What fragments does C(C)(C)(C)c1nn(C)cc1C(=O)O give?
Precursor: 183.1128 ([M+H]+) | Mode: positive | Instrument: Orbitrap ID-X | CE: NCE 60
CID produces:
41.0385 <30> [C3H5+]
42.0337 <39>
56.0493 <29>
57.0696 <100> [C4H9+]
83.0601 <45> [C4H7N2+]
109.0394 <26> [C5H5N2O+]
135.0549 <23> [C7H7N2O+]
149.0706 <33> [C8H9N2O+]
